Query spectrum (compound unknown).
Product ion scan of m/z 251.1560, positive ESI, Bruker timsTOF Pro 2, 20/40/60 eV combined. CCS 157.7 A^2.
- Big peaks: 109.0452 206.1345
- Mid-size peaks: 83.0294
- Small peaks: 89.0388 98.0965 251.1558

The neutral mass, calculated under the [M+H]+ assumption, is 251.1560 - 1.0073 = 250.1487 Da.
Formula: C14H19FN2O, +2.3 ppm, RDBE 6 (one of 9 candidates at 10 ppm).
Diagnostic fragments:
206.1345 C13H17FN+, loss of formamide (or NH3 + CO) (CH3NO)
109.0452 C7H6F+, loss of C7H14N2O; fluorobenzyl
Conclusion: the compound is NC(=O)C1(NCc2ccc(F)cc2)CCCCC1, formula C14H19FN2O.
